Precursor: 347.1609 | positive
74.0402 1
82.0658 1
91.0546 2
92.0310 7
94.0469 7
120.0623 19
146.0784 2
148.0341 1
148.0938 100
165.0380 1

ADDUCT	[M+H]+
NEUTRAL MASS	346.1527
FORMULA	C16H24F2N2O2S
FRAGMENTS	148.0938 C7H12F2N+, 120.0623 C5H8F2N+, 94.0469 C3H6F2N+, 92.0310 C3H4F2N+
SMILES	CC(C)c1ccccc1S(=O)(=O)NC1CCN(CC(F)F)CC1
INSTRUMENT	Bruker timsTOF Pro 2
COLLISION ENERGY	40 eV
CCS	176.2
